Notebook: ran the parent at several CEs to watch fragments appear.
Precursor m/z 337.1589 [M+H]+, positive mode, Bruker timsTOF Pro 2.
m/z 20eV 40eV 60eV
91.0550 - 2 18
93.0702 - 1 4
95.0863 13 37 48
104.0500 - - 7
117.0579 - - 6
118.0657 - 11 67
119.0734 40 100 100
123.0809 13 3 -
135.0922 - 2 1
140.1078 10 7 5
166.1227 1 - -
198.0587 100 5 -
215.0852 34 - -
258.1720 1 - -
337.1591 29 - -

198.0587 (C9H12NO2S+) is most intense at low collision energy but is overtaken by 119.0734 (C8H9N+) at high collision energy.
Which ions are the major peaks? 198.0587 C9H12NO2S+; 123.0809 C8H11O+; 119.0734 C8H9N+; 118.0657 C8H8N+; 95.0863 C7H11+; 91.0550 C7H7+
Determine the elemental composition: C17H24N2O3S
Elucidated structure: CC(NC(=O)C1CC2CCC1C2)c1ccccc1NS(C)(=O)=O
